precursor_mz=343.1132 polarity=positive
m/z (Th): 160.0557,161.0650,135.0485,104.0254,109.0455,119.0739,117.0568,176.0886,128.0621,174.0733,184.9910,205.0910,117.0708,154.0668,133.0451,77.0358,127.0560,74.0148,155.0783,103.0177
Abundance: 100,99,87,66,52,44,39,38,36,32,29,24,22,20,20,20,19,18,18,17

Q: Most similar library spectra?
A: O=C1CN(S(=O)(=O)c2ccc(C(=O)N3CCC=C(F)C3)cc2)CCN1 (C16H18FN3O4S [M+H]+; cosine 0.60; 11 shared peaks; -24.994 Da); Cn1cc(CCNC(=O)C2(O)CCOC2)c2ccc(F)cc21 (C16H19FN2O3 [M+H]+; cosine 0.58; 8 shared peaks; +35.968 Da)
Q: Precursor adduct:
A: [M+H]+
Q: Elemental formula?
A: C15H19FN2O4S
Q: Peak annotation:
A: 176.0886 C11H11FN+, 160.0557 C10H7FN+, 104.0254 C7H4O+, 103.0177 C7H3O+, 74.0148 C6H2+
Q: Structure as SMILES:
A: N(C)(CCO)S(=O)(=O)c1ccc(C(=O)N2CCC=C(F)C2)cc1
Q: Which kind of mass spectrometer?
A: Bruker timsTOF Pro 2
Q: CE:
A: 60 eV
Q: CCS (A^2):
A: 181.5
